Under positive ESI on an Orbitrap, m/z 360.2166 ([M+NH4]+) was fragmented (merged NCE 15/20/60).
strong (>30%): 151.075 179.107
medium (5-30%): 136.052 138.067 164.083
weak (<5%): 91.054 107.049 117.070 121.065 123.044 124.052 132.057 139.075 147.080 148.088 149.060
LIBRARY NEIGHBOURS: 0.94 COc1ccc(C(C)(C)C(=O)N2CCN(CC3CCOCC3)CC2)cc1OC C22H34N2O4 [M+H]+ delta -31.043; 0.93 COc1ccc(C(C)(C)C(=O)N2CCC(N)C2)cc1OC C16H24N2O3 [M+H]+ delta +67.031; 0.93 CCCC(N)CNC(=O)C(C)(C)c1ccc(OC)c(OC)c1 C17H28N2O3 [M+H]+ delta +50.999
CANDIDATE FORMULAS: C19H28F2OS (-0.3 ppm), C21H26O4 (-1.0 ppm), C16H29F3O2S (-3.7 ppm); 23 CHNOPSFCl formulas within 5 ppm
FORMULA: C21H26O4
CLASS: Methoxybenzenes
SMILES: C=CCc1ccc(OC(C)Cc2ccc(OC)c(OC)c2)c(OC)c1
